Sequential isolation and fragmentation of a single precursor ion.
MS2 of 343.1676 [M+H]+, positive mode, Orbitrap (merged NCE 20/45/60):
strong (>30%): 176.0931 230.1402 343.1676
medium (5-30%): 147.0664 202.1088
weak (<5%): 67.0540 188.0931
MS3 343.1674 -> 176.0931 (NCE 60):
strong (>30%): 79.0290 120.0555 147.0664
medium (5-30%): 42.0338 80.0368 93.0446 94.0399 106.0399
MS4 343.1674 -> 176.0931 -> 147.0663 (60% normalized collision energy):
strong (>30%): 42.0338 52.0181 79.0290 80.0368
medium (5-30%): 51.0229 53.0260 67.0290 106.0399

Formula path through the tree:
C17H20FN6O+ -(C9H10FNO)-> C8H10N5+ -(CH3N)-> C7H7N4+
FORMULA: C17H19FN6O
SMILES: Cc1nc(N2CCC(COc3ccc(F)cn3)C2)c2cnn(C)c2n1
